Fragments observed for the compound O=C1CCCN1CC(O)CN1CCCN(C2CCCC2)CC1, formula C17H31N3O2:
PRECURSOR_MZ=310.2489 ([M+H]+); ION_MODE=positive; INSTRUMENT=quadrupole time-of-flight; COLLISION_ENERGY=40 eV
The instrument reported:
142.087(100%) C7H12NO2+, 98.061(33%) C5H8NO+, 310.249(14%) C17H32N3O2+, 124.076(13%) C7H10NO+, 126.128(11%) C8H16N+, 207.187(8%) C13H23N2+, 179.155(7%) C11H19N2+, 112.113(6%) C7H14N+, 139.124(6%) C8H15N2+, 96.082(5%) C6H10N+, 111.093(4%) C6H11N2+, 199.145(4%) C10H19N2O2+, 185.129(4%) C9H17N2O2+, 242.188(3%) C12H24N3O2+, 70.066(2%) C4H8N+, 124.113(2%) C8H14N+
CCS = 171.1
